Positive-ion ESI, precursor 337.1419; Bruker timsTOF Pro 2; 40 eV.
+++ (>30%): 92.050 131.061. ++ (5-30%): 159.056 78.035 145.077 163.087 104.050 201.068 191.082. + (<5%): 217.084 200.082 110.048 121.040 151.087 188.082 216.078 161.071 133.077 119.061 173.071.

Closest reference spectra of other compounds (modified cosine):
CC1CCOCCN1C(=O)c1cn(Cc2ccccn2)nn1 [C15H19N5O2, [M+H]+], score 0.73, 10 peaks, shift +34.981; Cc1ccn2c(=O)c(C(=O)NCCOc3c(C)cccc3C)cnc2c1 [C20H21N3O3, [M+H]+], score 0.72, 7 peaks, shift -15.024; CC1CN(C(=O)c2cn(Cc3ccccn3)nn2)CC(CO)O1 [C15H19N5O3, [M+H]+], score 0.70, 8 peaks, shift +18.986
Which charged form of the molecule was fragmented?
[M+H]+
Calculate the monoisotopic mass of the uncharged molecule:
336.1335
Predicted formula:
C17H16N6O2
Which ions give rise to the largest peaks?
159.056 C9H7N2O+; 145.077 C9H9N2+; 131.061 C8H7N2+; 92.050 C6H6N+; 78.035 C5H4N+
Resolved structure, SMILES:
CC1CN(C(=O)c2cn(Cc3ccccn3)nn2)c2cccnc2O1
